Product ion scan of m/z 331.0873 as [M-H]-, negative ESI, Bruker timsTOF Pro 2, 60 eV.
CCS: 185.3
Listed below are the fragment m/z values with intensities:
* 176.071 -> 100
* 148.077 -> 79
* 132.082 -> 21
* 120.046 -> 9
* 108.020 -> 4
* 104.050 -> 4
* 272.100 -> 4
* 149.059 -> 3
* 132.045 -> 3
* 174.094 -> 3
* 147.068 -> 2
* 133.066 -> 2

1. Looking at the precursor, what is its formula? C15H15N4O3S-
2. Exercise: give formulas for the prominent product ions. 176.071 C10H10NO2-; 148.077 C9H10NO-; 132.082 C9H10N-
3. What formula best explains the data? C15H16N4O3S
4. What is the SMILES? O=C(Nc1nncs1)N1CCCC1c1ccc2c(c1)OCCO2
